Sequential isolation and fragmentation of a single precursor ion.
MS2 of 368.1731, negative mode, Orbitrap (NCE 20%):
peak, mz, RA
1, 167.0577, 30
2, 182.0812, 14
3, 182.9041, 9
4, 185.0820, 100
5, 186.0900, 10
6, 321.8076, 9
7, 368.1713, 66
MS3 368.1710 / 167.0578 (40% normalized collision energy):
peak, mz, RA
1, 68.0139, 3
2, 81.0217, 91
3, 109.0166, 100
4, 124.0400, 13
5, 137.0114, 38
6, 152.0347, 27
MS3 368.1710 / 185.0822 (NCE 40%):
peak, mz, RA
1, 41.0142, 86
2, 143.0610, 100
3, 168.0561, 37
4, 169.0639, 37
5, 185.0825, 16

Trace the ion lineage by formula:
C19H22N5O3-, minus C9H13NO3 gives C10H9N4-
{"adduct": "[M-H]-", "formula": "C19H23N5O3", "name": "trimetrexate", "smiles": "COc1cc(NCc2ccc3nc(N)nc(N)c3c2C)cc(OC)c1OC"}
